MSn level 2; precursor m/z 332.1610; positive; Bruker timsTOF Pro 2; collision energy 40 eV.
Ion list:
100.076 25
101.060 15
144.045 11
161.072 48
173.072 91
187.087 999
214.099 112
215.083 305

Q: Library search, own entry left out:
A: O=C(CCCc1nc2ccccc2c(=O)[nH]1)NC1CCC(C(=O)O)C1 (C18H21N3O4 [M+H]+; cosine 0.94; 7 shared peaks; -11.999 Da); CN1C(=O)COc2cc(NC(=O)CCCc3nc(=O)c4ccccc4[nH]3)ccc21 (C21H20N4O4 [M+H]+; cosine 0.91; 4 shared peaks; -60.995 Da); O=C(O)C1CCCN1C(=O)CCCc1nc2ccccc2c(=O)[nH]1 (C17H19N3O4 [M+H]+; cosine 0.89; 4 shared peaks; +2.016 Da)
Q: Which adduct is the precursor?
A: [M+H]+
Q: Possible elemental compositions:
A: C10H21N9O2S (-0.5 ppm), C17H21N3O4 (+1.6 ppm), C15H18FN7O (-5.9 ppm), C10H26N3O7P (+8.7 ppm); 43 CHNOPSFCl formulas within 10 ppm
Q: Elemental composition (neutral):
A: C17H21N3O4
Q: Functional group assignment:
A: carboxylic acid, amide, benzene ring, pyrimidine
Q: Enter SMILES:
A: CC(CCC(=O)O)NC(=O)CCCc1nc2ccccc2c(=O)[nH]1
